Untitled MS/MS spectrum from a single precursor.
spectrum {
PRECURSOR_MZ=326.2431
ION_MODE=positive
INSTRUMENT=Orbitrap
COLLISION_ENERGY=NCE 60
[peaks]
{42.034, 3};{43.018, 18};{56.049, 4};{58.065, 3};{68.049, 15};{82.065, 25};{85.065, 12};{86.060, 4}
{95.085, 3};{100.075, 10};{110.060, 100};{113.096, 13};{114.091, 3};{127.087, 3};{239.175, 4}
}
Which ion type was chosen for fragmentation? [M+H]+. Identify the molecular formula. C17H31N3O3. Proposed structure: CC(NC1CC(=O)N(CCN2CCOCC2)C1)C1(C)CCCO1.
